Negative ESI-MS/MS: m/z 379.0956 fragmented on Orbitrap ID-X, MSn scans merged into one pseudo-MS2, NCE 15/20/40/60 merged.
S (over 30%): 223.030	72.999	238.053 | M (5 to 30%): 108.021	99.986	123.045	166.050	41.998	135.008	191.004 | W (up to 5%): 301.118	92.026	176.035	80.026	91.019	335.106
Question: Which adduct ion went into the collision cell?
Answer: [M-H]-
Question: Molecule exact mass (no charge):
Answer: 380.1042
Question: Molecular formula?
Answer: C17H20N2O6S
Question: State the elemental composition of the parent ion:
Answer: C17H19N2O6S-
Question: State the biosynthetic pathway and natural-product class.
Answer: Amino acids and Peptides; β-lactams
Question: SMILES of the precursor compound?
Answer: c1(OC)cccc(OC)c1C(=O)NC1C(=O)N2C1SC(C)(C)C2C(=O)O
Question: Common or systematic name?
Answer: methicillin
Question: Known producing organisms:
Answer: Tanacetum argenteum
